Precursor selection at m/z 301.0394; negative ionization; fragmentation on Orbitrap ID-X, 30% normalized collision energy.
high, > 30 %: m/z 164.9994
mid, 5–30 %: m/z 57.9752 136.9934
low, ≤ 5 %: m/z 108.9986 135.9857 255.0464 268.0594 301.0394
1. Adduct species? [M-H]-
2. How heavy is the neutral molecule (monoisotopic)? 302.0474
3. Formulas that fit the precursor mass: C8H11ClN8OS (+0.6 ppm), C8H10F4N4O2S (+2.0 ppm), C13H10N4O3S (-2.3 ppm), C12H15Cl2F3O (+4.9 ppm); 28 CHNOPSFCl formulas within 5 ppm
4. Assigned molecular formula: C13H10N4O3S
5. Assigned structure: O=[N+]([O-])c1ccc(CSc2n[nH]c(-c3ccco3)n2)cc1
